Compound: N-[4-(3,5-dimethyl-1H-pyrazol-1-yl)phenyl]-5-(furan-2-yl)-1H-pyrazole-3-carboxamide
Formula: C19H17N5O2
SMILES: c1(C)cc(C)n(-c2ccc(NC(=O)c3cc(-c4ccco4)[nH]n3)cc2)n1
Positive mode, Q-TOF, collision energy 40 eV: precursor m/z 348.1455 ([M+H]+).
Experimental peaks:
{"mz": [77.0389, 105.0341, 105.0454, 106.0292, 132.0690, 133.0405, 146.0824, 147.0910, 148.0886, 161.0356, 174.0669, 187.1113, 188.1193, 214.0984, 330.1368, 348.1459],
 "i": [5, 8, 3, 4, 4, 3, 3, 8, 6, 100, 3, 3, 50, 18, 3, 3],
 "ion": ["C6H5+", "C7H5O+", "C6H5N2+", "", "", "C7H5N2O+", "", "", "", "C8H5N2O2+", "", "", "C11H14N3+", "C12H12N3O+", "C19H16N5O+", "C19H18N5O2+"]}
Ion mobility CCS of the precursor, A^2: 193.8
